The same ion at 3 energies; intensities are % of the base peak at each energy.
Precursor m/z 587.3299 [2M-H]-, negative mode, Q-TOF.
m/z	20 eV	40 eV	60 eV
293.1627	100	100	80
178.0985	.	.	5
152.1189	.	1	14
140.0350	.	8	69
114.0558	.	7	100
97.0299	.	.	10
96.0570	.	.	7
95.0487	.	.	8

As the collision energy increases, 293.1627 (C14H21N4O3-) gives way to 114.0558 (C5H8NO2-) as the dominant ion.
fragments	293.1627 C14H21N4O3-; 152.1189 C8H14N3-; 140.0350 C6H6NO3-; 114.0558 C5H8NO2-; 97.0299 C5H5O2-
formula	C14H22N4O3
smiles	CCCCn1ncc(NC(=O)NC2CC(C(=O)O)C2)c1C
